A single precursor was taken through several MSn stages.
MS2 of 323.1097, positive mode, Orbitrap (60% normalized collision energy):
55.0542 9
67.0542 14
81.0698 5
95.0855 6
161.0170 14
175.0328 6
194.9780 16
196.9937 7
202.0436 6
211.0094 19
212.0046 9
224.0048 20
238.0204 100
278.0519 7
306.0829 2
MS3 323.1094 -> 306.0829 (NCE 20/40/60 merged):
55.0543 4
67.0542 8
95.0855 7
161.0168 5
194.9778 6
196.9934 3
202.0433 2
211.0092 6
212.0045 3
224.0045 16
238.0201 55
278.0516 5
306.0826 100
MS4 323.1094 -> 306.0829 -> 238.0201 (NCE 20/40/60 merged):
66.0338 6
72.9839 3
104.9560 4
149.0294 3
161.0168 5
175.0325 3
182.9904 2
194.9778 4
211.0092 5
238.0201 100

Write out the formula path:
C15H20ClN4S+ -(H3N)-> C15H17ClN3S+ -(C5H8)-> C10H9ClN3S+
1. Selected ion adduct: [M+H]+
2. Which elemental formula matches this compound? C15H19ClN4S
3. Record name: 1-{1-[6-(5-chlorothiophen-2-yl)pyridazin-3-yl]piperidin-3-yl}ethan-1-amine
4. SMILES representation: CC(N)C1CCCN(c2ccc(-c3ccc(Cl)s3)nn2)C1
